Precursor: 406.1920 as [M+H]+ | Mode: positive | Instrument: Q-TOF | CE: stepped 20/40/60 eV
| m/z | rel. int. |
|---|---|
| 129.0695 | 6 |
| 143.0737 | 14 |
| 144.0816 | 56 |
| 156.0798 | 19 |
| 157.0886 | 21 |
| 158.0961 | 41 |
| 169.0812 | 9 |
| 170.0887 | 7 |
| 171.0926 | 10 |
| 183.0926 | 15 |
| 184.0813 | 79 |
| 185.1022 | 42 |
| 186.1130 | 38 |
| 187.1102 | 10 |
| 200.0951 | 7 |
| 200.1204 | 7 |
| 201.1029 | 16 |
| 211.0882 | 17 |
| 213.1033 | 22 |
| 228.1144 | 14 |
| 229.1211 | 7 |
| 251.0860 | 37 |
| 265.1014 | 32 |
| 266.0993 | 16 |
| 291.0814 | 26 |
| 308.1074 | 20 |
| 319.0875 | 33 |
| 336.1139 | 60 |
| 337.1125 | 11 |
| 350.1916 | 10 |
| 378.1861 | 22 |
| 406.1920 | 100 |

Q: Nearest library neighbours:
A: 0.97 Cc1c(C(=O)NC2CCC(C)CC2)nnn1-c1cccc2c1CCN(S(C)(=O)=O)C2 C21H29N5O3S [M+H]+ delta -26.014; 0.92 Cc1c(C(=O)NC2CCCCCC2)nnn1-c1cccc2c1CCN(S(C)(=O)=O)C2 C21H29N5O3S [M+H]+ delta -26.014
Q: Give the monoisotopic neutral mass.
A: 405.1835
Q: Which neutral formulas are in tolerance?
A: C19H27N5O3S (+3.1 ppm), C23H29ClFNO2 (-5.8 ppm), C16H28F5N3OS (-6.4 ppm), C13H32N3O9P (-7.1 ppm), C17H32ClF3NO2P (+8.9 ppm); 103 CHNOPSFCl formulas within 10 ppm
Q: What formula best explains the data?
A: C19H27N5O3S
Q: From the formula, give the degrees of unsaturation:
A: 9
Q: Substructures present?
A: amide; sulfonamide; benzene ring
Q: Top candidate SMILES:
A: CCC(CC)NC(=O)c1nnn(-c2cccc3c2CCN(S(C)(=O)=O)C3)c1C
